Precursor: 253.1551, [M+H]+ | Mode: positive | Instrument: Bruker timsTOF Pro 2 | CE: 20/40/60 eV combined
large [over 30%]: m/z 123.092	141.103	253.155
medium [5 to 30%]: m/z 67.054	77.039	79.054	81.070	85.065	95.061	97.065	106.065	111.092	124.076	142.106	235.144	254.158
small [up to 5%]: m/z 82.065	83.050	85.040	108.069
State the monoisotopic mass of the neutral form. 252.1474. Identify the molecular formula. C13H20N2O3. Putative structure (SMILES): C1CCC(Cc2noc(C3CCOCC3)n2)OC1. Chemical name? 3-[(oxan-2-yl)methyl]-5-(oxan-4-yl)-1,2,4-oxadiazole.
